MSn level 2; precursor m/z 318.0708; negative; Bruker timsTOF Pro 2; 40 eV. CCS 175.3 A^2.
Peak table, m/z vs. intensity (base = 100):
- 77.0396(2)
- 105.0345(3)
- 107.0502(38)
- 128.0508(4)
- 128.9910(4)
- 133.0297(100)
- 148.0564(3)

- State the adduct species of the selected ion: [M-H]-
- State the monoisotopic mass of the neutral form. 319.0775
- For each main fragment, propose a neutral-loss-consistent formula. 133.0297 C8H5O2-, 128.9910 C6H3ClF-, 128.0508 C9H6N-, 107.0502 C7H7O-, 105.0345 C7H5O-
- Which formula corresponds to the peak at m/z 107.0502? C7H7O-
- Deduce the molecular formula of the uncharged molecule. C17H15ClFNO2
- List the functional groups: amide, phenol, benzene ring, aryl fluoride, aryl chloride
- Inferred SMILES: O=C(Cc1ccccc1O)NC1CC1c1ccc(Cl)c(F)c1
